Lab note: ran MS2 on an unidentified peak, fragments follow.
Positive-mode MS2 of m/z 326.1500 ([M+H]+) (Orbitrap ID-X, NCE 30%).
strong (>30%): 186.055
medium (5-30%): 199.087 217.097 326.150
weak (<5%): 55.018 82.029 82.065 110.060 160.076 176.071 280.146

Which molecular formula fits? C18H19N3O3
Moieties: amide, benzene ring, pyridine
Elucidated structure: CCc1nocc1CN(C)C(=O)c1ccc2c(C)cc(=O)[nH]c2c1
